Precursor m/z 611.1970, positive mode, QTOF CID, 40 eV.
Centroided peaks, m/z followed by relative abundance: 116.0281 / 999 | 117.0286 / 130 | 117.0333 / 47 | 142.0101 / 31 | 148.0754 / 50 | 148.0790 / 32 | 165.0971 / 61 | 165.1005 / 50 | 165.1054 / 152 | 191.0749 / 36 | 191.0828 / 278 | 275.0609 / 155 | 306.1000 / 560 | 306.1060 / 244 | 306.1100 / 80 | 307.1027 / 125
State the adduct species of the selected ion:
[2M+H]+
Calculated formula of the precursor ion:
C26H31N10O4S2+
Formula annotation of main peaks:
165.1005 C9H13N2O+, 148.0754 C9H10NO+, 116.0281 C3H6N3S+
Chemical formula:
C13H15N5O2S
How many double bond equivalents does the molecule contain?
9
Output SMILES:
CNC(=O)c1cccc(CNC(=O)Nc2nnc(C)s2)c1
